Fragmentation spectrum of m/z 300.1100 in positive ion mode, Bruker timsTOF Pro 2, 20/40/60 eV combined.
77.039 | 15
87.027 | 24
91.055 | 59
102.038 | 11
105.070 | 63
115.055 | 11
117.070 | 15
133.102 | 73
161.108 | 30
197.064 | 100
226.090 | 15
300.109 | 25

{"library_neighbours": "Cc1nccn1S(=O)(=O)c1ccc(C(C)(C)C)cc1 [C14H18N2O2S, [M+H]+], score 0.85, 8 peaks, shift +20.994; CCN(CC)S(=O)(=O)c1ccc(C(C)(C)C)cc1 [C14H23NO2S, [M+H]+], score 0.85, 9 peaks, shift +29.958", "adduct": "[M+H]+", "neutral_mass": "299.1014", "formula": "C14H21NO2S2", "fragments": "197.064 C10H13O2S+, 133.102 C10H13+, 87.027 C4H7S+", "groups": "sulfonamide, thioether, benzene ring", "smiles": "c1(S(=O)(=O)NCC2CSC2)ccc(C(C)(C)C)cc1"}
